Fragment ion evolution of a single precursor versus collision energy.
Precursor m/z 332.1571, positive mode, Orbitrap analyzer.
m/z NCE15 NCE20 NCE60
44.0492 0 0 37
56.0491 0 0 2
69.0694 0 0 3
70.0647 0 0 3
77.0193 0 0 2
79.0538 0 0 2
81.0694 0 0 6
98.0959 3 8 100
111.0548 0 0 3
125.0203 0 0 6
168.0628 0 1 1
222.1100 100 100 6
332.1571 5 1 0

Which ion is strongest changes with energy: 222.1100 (C10H15F3NO+) at the low end, 98.0959 (C6H12N+) at the high end.
The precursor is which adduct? [M+H]+. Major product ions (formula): 222.1100 C10H15F3NO+, 98.0959 C6H12N+, 44.0492 C2H6N+. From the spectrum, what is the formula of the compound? C15H20F3N3O2. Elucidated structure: C1CC(COc2ncc(C)cn2)CN(C(=O)CCC(F)(F)F)C1.
